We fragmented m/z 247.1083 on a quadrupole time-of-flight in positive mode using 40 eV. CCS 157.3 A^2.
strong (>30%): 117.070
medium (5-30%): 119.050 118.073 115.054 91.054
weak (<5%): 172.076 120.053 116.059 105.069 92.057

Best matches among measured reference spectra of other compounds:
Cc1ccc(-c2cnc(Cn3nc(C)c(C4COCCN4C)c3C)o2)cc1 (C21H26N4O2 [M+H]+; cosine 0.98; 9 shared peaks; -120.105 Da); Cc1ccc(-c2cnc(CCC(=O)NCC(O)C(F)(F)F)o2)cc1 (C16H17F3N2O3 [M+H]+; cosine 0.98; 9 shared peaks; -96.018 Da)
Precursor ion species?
[M+H]+
Possible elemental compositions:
C10H15FN2O4 (-2.3 ppm), C13H14N2O3 (+2.4 ppm), C10H18ClF3O (+4.9 ppm), C13H14F4 (-8.7 ppm), C13H17ClF2 (+9.5 ppm); 16 CHNOPSFCl formulas within 10 ppm
Neutral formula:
C13H14N2O3
Give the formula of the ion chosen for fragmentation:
C13H15N2O3+
Which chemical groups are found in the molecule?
amide, alcohol, benzene ring
Any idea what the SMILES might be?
Cc1ccc(-c2cnc(CNC(=O)CO)o2)cc1
